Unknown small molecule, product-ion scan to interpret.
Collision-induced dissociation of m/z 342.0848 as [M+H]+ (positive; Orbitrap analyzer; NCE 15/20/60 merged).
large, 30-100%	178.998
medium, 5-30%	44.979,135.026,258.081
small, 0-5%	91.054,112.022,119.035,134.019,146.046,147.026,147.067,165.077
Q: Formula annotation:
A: C16H15N5S2
Q: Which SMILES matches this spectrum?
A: CCn1cnc2c(NC(c3cccs3)c3cccs3)ncnc21
